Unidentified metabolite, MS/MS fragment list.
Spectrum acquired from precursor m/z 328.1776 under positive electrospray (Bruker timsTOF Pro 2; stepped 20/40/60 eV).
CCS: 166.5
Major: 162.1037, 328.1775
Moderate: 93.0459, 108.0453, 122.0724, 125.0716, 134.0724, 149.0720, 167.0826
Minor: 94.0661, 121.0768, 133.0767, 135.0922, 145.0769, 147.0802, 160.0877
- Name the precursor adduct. [M+H]+
- Exact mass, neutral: 327.1695
- State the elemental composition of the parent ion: C17H22N5O2+
- Identify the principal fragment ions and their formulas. 162.1037 C9H12N3+, 125.0716 C6H9N2O+, 93.0459 C5H5N2+
- Fragment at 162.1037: C9H12N3+
- Neutral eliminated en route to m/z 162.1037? C8H10N2O2
- Identify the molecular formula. C17H21N5O2
- IHD? 10
- Detected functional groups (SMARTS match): amide, aniline nitrogen, pyridine, pyrrolidine, pyrimidine
- What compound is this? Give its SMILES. CC(=O)NCc1cc(OC2CCN(c3ccnc(C)n3)C2)ccn1
